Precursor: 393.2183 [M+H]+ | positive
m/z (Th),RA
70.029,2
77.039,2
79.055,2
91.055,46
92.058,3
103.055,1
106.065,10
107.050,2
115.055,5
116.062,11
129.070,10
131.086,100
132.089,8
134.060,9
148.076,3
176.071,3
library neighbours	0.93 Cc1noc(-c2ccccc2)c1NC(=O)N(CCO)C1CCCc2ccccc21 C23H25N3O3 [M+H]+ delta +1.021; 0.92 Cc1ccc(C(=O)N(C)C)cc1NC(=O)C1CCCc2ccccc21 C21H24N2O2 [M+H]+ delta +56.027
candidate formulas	C24H28N2O3 (+2.6 ppm), C21H32N2O3S (-6.0 ppm), C13H30F2N4O7 (+7.1 ppm), C21H29F5O (-7.2 ppm), C16H29FN4O6 (+10.0 ppm); 63 CHNOPSFCl formulas within 10 ppm
formula	C24H28N2O3
smiles	Cc1c(NC(=O)CC2CCCc3ccccc32)cccc1C(=O)N1CCOCC1
instrument	Bruker timsTOF Pro 2
collision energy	60 eV
ccs	198.9
